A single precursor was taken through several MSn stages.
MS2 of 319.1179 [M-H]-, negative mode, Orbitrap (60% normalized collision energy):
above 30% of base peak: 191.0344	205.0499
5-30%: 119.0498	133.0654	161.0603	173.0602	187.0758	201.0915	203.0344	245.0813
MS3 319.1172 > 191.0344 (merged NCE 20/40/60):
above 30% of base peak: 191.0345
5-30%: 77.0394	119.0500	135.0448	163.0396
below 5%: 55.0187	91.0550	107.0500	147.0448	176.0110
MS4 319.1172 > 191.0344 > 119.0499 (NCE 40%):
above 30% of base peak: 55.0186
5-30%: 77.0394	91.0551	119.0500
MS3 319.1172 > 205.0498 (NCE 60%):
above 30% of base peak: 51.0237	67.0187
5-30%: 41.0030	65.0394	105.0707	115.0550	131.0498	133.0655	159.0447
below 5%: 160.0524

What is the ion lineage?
C17H19O6- -(C7H12O2)-> C10H7O4- -(C2O3)-> C8H7O-
C17H19O6- -(C6H10O2)-> C11H9O4-
{"formula": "C17H20O6", "np_class": "Polyketides; Cyclic polyketides; Phthalide derivatives", "name": "mycophenolic acid", "smiles": "c1(C)c2c(c(O)c(CC=C(C)CCC(=O)O)c1OC)C(=O)OC2", "main_genus": "Penicillium"}
